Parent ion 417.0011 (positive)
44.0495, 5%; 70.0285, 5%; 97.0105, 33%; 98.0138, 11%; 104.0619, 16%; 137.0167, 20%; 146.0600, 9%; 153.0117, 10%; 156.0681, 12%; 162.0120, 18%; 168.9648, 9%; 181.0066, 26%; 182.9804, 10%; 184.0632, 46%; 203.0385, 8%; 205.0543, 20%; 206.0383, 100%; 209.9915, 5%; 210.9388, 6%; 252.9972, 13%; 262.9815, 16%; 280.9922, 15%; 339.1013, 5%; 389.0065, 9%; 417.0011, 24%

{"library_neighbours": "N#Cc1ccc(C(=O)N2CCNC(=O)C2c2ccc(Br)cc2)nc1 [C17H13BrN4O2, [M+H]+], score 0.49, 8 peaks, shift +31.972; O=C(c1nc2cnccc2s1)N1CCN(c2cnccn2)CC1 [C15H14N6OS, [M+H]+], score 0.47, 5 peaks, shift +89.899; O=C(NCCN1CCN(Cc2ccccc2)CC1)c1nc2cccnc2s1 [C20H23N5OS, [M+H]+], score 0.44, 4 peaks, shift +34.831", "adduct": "[M+H]+", "formula": "C17H13BrN4O2S", "smiles": "O=C1NCCN(C(=O)c2nc3cccnc3s2)C1c1cccc(Br)c1", "instrument": "Orbitrap ID-X", "collision_energy": "stepped or merged NCE 20/30/60"}
